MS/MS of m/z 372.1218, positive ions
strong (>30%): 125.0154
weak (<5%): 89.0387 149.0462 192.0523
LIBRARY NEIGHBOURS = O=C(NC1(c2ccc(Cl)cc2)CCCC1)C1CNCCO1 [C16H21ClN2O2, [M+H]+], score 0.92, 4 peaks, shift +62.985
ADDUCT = [M+H]+
FORMULA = C18H18ClN5O2
FRAGMENTS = 192.0523 C7H6N5O2+, 125.0154 C7H6Cl+
SMILES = O=c1[nH]c2nc(NCc3ccccc3Cl)ncc2c(=O)n1C1CCCC1
NAME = 7-[(2-chlorobenzyl)amino]-3-cyclopentylpyrimido[4,5-d]pyrimidine-2,4(1H,3H)-dione
INSTRUMENT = Orbitrap ID-X
COLLISION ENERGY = NCE 60
